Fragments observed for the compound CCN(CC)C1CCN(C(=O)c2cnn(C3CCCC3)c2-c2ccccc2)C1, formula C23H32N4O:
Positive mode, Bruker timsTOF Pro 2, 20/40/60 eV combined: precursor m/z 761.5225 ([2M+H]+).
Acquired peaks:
       mz         I
  171.057         7
  239.118        55
  308.177         4
  381.266       100
CCS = 282.7
